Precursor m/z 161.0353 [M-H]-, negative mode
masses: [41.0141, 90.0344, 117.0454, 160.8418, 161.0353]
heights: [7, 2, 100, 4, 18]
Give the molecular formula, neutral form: C8H6N2O2. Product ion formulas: 117.0454 C7H5N2-. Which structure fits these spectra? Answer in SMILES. O=C(O)c1cccc2cn[nH]c12. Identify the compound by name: 1H-Indazole-7-carboxylic acid. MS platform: Orbitrap ID-X. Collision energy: stepped or merged NCE 20/30/60.
